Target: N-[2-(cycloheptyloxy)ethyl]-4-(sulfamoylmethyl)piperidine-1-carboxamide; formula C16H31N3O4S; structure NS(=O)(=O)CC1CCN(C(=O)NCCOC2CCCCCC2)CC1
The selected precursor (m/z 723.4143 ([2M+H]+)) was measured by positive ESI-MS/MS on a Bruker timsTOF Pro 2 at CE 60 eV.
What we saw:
179.082 <144>
188.037 <206> C7H10NO3S+
205.065 <999>
266.112 <180>
266.120 <567>
CCS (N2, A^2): 268.0
